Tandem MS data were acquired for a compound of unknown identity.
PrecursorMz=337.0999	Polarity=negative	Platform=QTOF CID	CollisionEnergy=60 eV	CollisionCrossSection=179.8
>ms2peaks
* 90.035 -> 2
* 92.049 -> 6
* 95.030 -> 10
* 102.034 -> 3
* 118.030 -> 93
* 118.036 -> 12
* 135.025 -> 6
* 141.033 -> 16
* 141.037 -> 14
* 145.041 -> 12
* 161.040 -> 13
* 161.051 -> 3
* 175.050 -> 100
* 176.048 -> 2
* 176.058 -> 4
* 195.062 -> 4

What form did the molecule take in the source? [M-H]-
Monoisotopic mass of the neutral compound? 338.1067
Product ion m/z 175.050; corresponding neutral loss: C10H7FO
Formula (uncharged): C19H15FN2O3
Sum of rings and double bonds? 13
Give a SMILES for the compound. CNC(=O)c1ccccc1NC(=O)c1ccc(-c2ccc(F)cc2)o1
